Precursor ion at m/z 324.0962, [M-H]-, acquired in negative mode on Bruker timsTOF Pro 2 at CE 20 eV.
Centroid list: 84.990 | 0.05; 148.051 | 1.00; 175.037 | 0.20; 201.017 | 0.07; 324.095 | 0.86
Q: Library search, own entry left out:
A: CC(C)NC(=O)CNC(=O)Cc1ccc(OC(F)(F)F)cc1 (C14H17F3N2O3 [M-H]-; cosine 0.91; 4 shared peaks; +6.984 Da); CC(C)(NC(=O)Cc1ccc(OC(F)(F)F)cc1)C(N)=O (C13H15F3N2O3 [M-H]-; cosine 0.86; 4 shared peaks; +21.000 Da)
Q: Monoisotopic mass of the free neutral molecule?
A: 325.1038
Q: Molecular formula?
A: C15H14F3N3O2
Q: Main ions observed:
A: 201.017 C9H4F3O2-, 175.037 C8H6F3O-, 148.051 C7H6N3O-, 84.990 CF3O-
Q: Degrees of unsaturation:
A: 9
Q: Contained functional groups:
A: amide; benzene ring; pyrazole; trifluoromethyl
Q: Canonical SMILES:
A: O=C(Cc1cccc(OC(F)(F)F)c1)Nc1cc(C2CC2)n[nH]1
